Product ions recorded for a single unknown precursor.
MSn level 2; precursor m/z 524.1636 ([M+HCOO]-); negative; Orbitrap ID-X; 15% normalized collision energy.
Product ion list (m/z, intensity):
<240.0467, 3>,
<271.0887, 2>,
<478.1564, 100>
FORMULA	C26H23F2N3O4
CLASS	Organic acids and derivatives > Carboxylic acids and derivatives > Amino acids, peptides, and analogues
SMILES	CC(NC(=O)C(O)c1cc(F)cc(F)c1)C(=O)NC1C(=O)N(C)c2ccccc2-c2ccccc21
